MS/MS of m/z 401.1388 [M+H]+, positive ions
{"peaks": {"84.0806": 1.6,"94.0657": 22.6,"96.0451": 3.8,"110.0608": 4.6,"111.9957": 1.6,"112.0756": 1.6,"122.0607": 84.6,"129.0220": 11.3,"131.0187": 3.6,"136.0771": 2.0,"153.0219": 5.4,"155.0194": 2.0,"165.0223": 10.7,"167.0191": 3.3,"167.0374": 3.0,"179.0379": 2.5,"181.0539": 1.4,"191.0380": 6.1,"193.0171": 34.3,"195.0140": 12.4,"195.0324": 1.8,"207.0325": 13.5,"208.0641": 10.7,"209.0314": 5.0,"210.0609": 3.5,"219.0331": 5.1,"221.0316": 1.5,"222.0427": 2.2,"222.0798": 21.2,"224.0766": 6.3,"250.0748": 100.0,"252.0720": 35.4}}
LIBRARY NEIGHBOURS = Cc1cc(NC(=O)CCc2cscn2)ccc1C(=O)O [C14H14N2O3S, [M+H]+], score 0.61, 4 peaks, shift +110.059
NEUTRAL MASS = 400.1302
FORMULA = C20H21ClN4O3
PRECURSOR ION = C20H22ClN4O3+
FRAGMENTS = 250.0748 C12H13ClN3O+, 222.0798 C11H13ClN3+, 208.0641 C10H11ClN3+, 207.0325 C10H8ClN2O+, 193.0171 C9H6ClN2O+, 165.0223 C8H6ClN2+, 122.0607 C7H8NO+, 94.0657 C6H8N+
SMILES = c1(=O)cc(CN(CC)CC(=O)Nc2ccccc2OC)nc2ccc(Cl)cn12
NAME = 2-[({7-chloro-4-oxo-4H-pyrido[1,2-a]pyrimidin-2-yl}methyl)(ethyl)amino]-N-(2-methoxyphenyl)acetamide
INSTRUMENT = Bruker timsTOF Pro 2
COLLISION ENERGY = 40 eV
CCS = 199.2
